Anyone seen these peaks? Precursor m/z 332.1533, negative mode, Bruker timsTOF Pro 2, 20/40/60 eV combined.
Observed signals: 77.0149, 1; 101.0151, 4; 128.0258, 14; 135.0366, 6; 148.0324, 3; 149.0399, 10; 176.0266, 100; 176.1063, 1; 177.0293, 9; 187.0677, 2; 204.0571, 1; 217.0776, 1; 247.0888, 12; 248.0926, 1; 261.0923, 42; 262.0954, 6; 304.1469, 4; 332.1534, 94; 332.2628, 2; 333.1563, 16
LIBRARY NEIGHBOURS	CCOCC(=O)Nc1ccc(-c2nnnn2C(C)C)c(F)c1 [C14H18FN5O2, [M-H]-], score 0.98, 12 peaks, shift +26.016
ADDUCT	[M-H]-
FORMULA	C16H20FN5O2
GROUPS	amide; benzene ring; aryl fluoride
SMILES	CC(C)n1nnnc1-c1ccc(NC(=O)C2CCCOC2)cc1F
